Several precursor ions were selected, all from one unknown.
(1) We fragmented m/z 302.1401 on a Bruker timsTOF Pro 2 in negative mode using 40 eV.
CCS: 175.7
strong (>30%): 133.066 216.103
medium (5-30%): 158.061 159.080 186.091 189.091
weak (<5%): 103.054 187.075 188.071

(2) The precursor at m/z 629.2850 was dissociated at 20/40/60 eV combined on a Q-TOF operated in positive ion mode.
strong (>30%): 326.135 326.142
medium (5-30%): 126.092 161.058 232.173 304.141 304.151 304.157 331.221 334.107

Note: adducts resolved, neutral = 303.1474 from 302.1401 as [M-H]-, 303.1479 from 629.2850 as [2M+Na]+.
1. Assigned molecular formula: C17H21NO4
2. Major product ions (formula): from the [M-H]- precursor, 216.103 C13H14NO2-, 188.071 C11H10NO2-, 186.091 C12H12NO-, 158.061 C10H8NO-, 133.066 C9H9O-
3. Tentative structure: C1(N(CC(C)C(=O)O)C(=O)c2ccc3c(c2)CCOC3)CC1
